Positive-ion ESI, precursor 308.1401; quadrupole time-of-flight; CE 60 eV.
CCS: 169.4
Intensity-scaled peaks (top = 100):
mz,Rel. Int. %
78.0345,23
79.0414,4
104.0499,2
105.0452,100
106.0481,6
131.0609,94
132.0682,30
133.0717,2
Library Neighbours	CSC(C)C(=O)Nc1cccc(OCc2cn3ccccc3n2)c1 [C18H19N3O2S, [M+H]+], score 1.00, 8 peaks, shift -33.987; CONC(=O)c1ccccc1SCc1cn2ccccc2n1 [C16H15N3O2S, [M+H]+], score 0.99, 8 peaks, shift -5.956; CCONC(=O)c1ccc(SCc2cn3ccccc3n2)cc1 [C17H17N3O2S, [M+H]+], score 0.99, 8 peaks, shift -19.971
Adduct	[M+H]+
Formula	C18H17N3O2
Fragments	131.0609 C8H7N2+; 78.0345 C5H4N+
Name	N-[3-({imidazo[1,2-a]pyridin-2-yl}methoxy)phenyl]cyclopropanecarboxamide
Smiles	O=C(Nc1cccc(OCc2cn3ccccc3n2)c1)C1CC1
